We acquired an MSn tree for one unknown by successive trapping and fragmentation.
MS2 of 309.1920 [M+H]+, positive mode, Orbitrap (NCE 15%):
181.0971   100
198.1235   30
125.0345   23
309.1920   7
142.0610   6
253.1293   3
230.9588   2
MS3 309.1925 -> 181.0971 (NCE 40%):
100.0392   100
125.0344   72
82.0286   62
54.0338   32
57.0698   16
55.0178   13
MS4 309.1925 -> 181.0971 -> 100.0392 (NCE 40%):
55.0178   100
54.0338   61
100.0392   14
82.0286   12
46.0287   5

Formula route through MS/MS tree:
C15H25N4O3+ -(C6H12N2O)-> C9H13N2O2+
{"formula": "C15H24N4O3", "smiles": "CC(C)(C)n1cc(CNC(=O)NCC2CCC2)c(=O)[nH]c1=O"}
